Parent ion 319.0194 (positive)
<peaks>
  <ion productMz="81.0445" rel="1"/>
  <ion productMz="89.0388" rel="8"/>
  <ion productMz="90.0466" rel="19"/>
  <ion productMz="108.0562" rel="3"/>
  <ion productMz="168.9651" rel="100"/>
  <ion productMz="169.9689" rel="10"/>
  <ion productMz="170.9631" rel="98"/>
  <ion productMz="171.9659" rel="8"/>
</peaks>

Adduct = [M+H]+
Formula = C13H11BrN4O
Precursor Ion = C13H12BrN4O+
Fragments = 168.9651 C7H6Br+; 90.0466 C7H6+; 89.0388 C7H5+
Smiles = Cn1ncc2c(=O)n(Cc3ccccc3Br)cnc21
Instrument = Bruker timsTOF Pro 2
Collision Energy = 40 eV
Ccs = 158.1
